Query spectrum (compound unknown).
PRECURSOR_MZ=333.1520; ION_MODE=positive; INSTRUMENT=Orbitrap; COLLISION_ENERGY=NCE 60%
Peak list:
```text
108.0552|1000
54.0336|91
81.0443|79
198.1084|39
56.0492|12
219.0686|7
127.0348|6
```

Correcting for [M+H]+, the parent compound comes out at 333.1520 - 1.0073 = 332.1447 Da.
Mass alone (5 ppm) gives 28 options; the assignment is C17H18F2N4O, error -0.4 ppm, RDBE 10.
Fragment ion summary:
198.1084 C11H14F2N+, loss of C6H5N3O
108.0552 C5H6N3+, loss of C12H13F2NO
81.0443 C4H5N2+, loss of C13H14F2N2O
54.0336 C3H4N+, loss of C14H15F2N3O
Structural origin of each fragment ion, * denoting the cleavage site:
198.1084 *N1CCC(c2cccc(F)c2F)CC1
108.0552 *C1NCc2[nH]ncc21
81.0443 *Cc1[nH]ncc1*
Verdict: O=C(C1NCc2[nH]ncc21)N1CCC(c2cccc(F)c2F)CC1 (formula C17H18F2N4O).
